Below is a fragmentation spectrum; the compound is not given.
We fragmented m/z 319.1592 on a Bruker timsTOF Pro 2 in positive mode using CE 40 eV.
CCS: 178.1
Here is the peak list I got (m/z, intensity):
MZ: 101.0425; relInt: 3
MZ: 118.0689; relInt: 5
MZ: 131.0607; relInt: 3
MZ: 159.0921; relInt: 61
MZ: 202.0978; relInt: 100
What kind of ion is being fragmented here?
[M+H]+
Which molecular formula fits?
C16H22N4OS
Annotated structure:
O=C(NCCCc1nc2ccccc2[nH]1)N1CCCSCC1
